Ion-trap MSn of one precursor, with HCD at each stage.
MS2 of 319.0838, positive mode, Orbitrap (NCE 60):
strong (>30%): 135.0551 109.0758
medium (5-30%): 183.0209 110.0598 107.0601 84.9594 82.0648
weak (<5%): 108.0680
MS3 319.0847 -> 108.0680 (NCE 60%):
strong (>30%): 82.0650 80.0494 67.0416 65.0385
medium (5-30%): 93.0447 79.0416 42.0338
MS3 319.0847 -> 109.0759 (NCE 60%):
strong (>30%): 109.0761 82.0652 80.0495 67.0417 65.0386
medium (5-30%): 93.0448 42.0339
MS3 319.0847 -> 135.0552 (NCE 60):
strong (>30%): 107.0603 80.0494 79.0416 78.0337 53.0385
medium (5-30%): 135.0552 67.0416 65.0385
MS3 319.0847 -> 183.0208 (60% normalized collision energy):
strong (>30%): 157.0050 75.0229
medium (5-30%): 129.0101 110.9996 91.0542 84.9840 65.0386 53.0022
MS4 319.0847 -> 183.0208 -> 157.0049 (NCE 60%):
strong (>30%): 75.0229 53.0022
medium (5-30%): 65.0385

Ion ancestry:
C16H16ClN2O3+ -(C10H8ClO3)-> C6H8N2+
C16H16ClN2O3+ -(C10H7ClO3)-> C6H9N2+
C16H16ClN2O3+ -(C9H9ClO2)-> C7H7N2O+
C16H16ClN2O3+ -(C7H8N2O)-> C9H8ClO2+ -(C2H2)-> C7H6ClO2+
Adduct: [M+H]+. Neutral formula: C16H15ClN2O3. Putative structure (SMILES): Cc1ccncc1NC(=O)Cc1cc(Cl)c2c(c1)OCCO2.
